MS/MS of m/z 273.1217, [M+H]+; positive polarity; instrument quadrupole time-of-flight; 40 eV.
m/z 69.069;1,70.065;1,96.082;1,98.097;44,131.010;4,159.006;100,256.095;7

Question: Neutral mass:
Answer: 272.1136
Question: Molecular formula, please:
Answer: C13H15F3N2O
Question: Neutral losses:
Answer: H3N (ammonia) to 256.095
Question: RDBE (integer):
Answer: 6
Question: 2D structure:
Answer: CC1CCNCC1NC(=O)c1ccc(F)c(F)c1F
